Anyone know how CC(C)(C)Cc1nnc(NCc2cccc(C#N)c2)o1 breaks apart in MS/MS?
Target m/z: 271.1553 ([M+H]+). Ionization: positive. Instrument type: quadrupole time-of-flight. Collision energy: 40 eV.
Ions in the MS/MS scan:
masses: [89.0392,116.0499,131.0610]
heights: [18,100,7]
assignment: ["C7H5+","C8H6N+","C8H7N2+"]
CCS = 171.8
